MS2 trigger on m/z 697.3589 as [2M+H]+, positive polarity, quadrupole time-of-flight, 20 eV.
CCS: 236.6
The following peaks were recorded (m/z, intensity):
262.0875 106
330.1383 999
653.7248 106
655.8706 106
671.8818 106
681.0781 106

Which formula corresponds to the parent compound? C18H22F2N4O.
